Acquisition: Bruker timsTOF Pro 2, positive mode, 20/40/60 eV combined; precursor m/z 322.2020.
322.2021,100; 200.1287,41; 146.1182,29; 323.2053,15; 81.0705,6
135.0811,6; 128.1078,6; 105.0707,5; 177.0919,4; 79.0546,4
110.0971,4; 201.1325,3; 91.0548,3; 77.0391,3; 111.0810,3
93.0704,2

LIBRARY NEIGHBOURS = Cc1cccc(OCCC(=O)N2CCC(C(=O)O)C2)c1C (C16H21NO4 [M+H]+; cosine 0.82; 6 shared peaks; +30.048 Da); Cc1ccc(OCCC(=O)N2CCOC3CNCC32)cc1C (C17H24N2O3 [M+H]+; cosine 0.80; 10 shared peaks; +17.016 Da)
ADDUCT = [M+H]+
FORMULA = C18H27NO4
FRAGMENTS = 200.1287 C10H18NO3+; 146.1182 C7H16NO2+; 135.0811 C9H11O+; 128.1078 C7H14NO+; 81.0705 C6H9+
RDBE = 6
SMILES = Cc1ccc(OCCC(=O)N2CC(CO)C(CCO)C2)cc1C
